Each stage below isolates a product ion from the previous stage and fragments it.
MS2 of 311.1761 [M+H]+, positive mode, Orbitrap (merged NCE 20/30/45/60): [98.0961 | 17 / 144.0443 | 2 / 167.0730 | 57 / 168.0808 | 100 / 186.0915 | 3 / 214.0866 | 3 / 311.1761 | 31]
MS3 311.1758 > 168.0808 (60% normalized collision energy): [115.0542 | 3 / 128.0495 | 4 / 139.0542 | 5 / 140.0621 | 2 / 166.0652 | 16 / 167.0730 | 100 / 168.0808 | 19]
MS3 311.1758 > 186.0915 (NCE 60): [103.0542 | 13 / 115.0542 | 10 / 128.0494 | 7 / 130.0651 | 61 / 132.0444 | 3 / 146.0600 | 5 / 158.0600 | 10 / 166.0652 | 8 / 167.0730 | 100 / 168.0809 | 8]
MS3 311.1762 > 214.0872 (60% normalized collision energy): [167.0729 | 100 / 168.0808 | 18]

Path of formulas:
C19H23N2O2+ -(C7H13NO2)-> C12H10N+
Q: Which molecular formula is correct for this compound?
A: C19H22N2O2
Q: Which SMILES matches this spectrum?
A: CC1CCC(O)CN1C(=O)c1nc2ccccc2cc1C1CC1
Q: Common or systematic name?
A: rac-(3R,6R)-1-(3-cyclopropylquinoline-2-carbonyl)-6-methylpiperidin-3-ol
